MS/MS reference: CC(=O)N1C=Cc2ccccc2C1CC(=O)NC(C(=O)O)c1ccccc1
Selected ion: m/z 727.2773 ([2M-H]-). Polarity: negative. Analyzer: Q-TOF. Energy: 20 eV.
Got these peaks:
148.077 [54], 190.087 [146], 319.145 [572], 363.135 [1000]
Collision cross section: 264.8
